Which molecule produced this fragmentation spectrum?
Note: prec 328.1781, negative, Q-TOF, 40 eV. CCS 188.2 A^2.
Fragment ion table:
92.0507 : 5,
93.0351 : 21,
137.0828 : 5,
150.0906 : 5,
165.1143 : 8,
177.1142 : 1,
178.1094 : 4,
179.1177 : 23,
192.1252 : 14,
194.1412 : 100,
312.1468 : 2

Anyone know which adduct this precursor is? [M-H]-. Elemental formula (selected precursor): C17H22N5O2-. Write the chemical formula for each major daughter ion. 194.1412 C9H16N5-; 192.1252 C9H14N5-; 178.1094 C8H12N5-; 165.1143 C8H13N4-; 150.0906 C9H12NO-; 137.0828 C6H9N4-; 93.0351 C6H5O-; 92.0507 C6H6N-. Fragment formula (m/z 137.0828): C6H9N4-. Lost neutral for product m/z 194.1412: C8H6O2. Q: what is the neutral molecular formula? C17H23N5O2. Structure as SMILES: CN(C)c1n[nH]c(C2CCN(C(=O)COc3ccccc3)CC2)n1.
